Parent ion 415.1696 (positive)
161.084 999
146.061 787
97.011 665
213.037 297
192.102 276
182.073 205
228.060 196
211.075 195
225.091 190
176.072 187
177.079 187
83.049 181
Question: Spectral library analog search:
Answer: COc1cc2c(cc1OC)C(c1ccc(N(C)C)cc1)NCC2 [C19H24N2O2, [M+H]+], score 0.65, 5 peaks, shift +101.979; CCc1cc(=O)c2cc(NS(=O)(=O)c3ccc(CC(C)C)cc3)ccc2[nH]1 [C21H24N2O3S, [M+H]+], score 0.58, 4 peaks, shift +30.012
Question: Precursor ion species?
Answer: [M+H]+
Question: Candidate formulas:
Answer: C22H26N2O4S (+2.4 ppm), C14H31ClN6O2S2 (-3.7 ppm), C14H30N4O6S2 (+4.0 ppm), C24H27ClO4 (+6.1 ppm), C19H27F5O2S (-6.9 ppm); 159 CHNOPSFCl formulas within 10 ppm
Question: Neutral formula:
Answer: C22H26N2O4S
Question: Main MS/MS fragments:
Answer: 228.060 C14H12OS+; 213.037 C13H9OS+; 192.102 C11H14NO2+; 161.084 C10H11NO+; 97.011 C5H5S+
Question: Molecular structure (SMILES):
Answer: COc1cc2c(cc1OC)C(c1cccs1)N(C(=O)CNC(=O)C1CCC1)CC2
Question: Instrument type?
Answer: Bruker timsTOF Pro 2
Question: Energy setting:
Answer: 60 eV
Question: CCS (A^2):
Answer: 204.7
